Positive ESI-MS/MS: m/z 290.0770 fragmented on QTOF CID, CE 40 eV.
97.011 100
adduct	[M+H]+
formula	C14H12FN3OS
smiles	Fc1ccc(Cc2nnc(NCc3ccsc3)o2)cc1
